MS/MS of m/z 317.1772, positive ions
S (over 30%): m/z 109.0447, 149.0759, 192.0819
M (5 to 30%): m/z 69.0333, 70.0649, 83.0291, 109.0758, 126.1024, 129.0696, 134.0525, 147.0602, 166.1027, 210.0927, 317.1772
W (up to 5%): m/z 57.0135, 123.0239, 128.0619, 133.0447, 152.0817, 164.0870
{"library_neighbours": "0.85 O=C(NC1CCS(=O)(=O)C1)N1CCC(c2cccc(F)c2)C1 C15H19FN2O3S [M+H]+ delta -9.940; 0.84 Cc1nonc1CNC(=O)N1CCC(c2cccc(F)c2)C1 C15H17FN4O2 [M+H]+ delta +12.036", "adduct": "[M+H]+", "formula": "C17H21FN4O", "fragments": "192.0819 C11H11FNO+; 166.1027 C10H13FN+; 149.0759 C10H10F+; 129.0696 C10H9+; 126.1024 C6H12N3+; 109.0758 C6H9N2+; 109.0447 C7H6F+; 69.0333 C4H5O+", "diagnostic_ions": "109.0447 = fluorobenzyl, 70.0649 = pyrrolinium (proline/pyrrolidine immonium)", "smiles": "Cn1cc(CCNC(=O)N2CCCC2c2ccc(F)cc2)cn1", "instrument": "Orbitrap ID-X, MSn scans merged into one pseudo-MS2", "collision_energy": "stepped or merged NCE 20/30/40/60"}
